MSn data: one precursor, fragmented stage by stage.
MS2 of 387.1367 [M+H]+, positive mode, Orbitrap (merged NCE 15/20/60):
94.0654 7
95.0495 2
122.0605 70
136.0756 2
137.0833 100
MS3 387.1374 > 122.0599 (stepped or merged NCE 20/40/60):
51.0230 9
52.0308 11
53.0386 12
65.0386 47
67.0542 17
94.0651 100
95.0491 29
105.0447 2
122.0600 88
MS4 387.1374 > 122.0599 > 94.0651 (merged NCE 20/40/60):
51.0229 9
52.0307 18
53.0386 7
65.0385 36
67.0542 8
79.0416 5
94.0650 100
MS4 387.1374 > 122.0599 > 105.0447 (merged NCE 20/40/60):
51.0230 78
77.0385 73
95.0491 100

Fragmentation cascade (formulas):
C20H23N2O4S+ -(C13H15NO3S)-> C7H8NO+ -(CO)-> C6H8N+
Question: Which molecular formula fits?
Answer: C20H22N2O4S
Question: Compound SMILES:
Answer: COc1ccccc1N(C)S(=O)(=O)c1ccc2c(c1)N(C(=O)C1CC1)CC2
